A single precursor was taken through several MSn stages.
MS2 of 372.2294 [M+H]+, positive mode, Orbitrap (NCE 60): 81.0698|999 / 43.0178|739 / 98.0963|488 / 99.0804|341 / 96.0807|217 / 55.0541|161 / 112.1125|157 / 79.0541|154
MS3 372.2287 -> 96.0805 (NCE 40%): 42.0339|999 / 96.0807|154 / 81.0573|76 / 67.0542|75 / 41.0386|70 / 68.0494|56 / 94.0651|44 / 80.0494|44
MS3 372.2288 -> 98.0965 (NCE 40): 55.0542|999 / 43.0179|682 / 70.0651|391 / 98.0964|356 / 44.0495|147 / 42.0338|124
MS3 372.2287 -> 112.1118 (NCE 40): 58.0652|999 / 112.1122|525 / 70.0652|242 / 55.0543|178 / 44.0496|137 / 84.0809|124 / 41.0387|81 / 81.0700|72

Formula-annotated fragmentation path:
C21H30N3O3+ -(C15H20N2O3)-> C6H10N+
C21H30N3O3+ -(C15H18N2O3)-> C6H12N+
C21H30N3O3+ -(C14H16N2O3)-> C7H14N+
1. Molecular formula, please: C21H29N3O3
2. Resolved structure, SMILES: Cc1ccc(-c2nnc(CN3CCC(OCC4CCCCO4)CC3)o2)cc1
